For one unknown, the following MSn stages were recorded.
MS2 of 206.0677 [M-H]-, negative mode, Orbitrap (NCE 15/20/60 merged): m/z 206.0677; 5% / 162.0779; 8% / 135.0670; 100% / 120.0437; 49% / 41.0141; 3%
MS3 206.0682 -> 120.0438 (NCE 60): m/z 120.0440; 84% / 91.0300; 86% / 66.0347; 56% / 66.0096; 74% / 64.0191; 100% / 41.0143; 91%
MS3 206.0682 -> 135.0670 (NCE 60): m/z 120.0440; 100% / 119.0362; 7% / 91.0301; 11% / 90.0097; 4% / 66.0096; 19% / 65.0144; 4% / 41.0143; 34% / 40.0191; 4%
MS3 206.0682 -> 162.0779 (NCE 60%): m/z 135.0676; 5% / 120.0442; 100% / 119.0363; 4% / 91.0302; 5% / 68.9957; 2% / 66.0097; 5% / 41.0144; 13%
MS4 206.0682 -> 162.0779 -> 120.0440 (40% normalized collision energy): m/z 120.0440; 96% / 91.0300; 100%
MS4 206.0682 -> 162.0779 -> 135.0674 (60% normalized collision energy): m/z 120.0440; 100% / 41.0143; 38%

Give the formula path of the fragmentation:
C8H8N5O2- -(CO2)-> C7H8N5- -(C2H4N)-> C5H4N4-
C8H8N5O2- -(CO2)-> C7H8N5- -(CHN)-> C6H7N4-
FORMULA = C8H9N5O2
SMILES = Cc1nn(C)c(-n2cncn2)c1C(=O)O
